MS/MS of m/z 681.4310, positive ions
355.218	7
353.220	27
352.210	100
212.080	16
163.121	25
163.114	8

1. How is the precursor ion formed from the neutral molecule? [2M+Na]+
2. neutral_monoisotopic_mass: 329.2216
3. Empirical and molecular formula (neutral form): C18H27N5O
4. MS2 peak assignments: 352.210 C18H27N5NaO+, 212.080 C10H11N3NaO+, 163.121 C8H16N2Na+
5. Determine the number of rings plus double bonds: 8
6. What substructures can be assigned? tertiary amine, urea, piperidine, pyrrolidine, pyrimidine
7. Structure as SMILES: CN1CCC2CCN(C(=O)NCCc3cnc(C4CC4)nc3)C2C1
8. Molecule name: N-[2-(2-cyclopropylpyrimidin-5-yl)ethyl]-6-methyl-octahydro-1H-pyrrolo[2,3-c]pyridine-1-carboxamide
9. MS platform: Bruker timsTOF Pro 2
10. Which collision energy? 20/40/60 eV combined
11. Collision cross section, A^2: 245.8
